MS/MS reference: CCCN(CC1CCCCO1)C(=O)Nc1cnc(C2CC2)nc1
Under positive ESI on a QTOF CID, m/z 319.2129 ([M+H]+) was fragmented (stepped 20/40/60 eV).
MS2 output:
#m/z	relative abundance [%]	assignment
79.0289	5	C4H3N2+
81.0700	2	C6H9+
106.0405	6	C5H4N3+
107.0606	5	C6H7N2+
134.0352	24	C6H4N3O+
158.1544	29	C9H20NO+
162.0668	100	C8H8N3O+
319.2135	47	C17H27N4O2+
Ion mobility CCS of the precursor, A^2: 184.2
